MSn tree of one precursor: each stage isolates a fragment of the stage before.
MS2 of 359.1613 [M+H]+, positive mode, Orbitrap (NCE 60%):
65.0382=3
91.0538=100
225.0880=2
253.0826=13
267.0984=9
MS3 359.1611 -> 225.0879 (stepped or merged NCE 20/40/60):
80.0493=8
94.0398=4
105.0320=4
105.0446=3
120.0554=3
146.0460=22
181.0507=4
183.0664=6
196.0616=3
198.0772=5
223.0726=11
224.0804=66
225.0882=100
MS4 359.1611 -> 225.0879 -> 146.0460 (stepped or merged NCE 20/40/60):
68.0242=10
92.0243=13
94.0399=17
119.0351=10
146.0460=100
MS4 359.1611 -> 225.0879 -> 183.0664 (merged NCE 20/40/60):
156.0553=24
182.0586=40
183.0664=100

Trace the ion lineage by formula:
C20H19N6O+ -(C9H10O)-> C11H9N6+ -(C5H5N)-> C6H4N5+
C20H19N6O+ -(C9H10O)-> C11H9N6+ -(CH2N2)-> C10H7N4+
1. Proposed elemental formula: C20H18N6O
2. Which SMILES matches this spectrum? COc1ccc(Nc2nc(NCc3ccccc3)c3nccnc3n2)cc1
